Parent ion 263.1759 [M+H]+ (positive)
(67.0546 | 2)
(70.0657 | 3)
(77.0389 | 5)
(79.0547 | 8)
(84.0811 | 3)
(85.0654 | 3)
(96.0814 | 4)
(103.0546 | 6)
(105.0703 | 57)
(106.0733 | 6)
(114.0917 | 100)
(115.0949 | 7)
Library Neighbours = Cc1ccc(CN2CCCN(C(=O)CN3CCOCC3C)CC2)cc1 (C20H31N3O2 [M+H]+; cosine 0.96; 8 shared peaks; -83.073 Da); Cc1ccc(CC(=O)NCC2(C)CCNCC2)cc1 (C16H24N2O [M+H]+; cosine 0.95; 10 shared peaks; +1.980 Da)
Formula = C15H22N2O2
Smiles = CC(NC(=O)CN1CCCC1CO)c1ccccc1
Name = 2-[(2S)-2-(hydroxymethyl)pyrrolidin-1-yl]-N-(1-phenylethyl)acetamide
Instrument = Bruker timsTOF Pro 2
Collision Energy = 40 eV
Ccs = 166.2
